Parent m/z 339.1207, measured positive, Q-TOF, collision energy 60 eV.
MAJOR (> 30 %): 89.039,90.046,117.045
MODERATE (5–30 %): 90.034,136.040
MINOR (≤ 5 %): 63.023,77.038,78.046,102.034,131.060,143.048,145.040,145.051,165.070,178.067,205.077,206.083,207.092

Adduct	[M+H]+
Formula	C16H14N6O3
Groups	amide; nitro; benzene ring
Smiles	CN(Cc1cccc([N+](=O)[O-])c1)C(=O)c1cccc(-n2cnnn2)c1
